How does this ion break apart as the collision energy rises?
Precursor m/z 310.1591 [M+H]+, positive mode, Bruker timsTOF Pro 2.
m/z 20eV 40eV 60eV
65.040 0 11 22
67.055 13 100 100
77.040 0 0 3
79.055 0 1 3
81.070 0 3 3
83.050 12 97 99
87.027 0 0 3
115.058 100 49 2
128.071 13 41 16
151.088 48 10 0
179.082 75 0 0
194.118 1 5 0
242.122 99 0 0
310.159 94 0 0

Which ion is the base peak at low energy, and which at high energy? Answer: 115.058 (C6H11S+) and 67.055 (C5H7+), respectively.
Identify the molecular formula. C15H23N3O2S
Structure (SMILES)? CSC1(CNC(=O)C2OCCC2Cn2cccn2)CCC1
